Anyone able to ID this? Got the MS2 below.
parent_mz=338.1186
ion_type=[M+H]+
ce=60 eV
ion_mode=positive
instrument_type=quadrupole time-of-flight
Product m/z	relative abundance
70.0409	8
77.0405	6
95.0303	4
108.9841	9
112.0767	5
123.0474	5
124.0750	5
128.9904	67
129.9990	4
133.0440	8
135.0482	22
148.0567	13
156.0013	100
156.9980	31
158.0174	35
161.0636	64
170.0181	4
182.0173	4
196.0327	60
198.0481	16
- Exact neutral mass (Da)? 337.1106
- Major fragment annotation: 196.0327 C10H8ClFN+, 161.0636 C10H8FN+, 158.0174 C7H6ClFN+, 156.0013 C7H4ClFN+, 128.9904 C6H3ClF+
- Predicted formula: C15H17ClFN5O
- Detected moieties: amide; aniline nitrogen; benzene ring; pyrrolidine; aryl fluoride; aryl chloride
- Structural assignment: CC(C(=O)NC1CCN(c2ccc(F)c(Cl)c2)C1)n1cncn1
